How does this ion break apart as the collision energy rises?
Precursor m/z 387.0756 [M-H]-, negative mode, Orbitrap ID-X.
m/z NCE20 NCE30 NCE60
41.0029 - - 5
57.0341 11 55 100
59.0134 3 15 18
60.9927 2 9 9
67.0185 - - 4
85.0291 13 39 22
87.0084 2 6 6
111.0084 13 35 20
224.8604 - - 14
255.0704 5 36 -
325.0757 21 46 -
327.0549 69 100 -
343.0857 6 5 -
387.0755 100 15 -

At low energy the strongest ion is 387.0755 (C18H21Cl2O5-), but at high energy 57.0341 (C3H5O-) outgrows it.
fragments	327.0549 C16H17Cl2O3-; 325.0757 C17H19Cl2O2-; 255.0704 C14H17Cl2-; 111.0084 C5H3O3-; 85.0291 C4H5O2-; 59.0134 C2H3O2-; 57.0341 C3H5O-
formula	C18H22Cl2O5
smiles	O=C(O)CC1(O)CC(CCCCCCc2ccc(Cl)cc2Cl)OC1=O
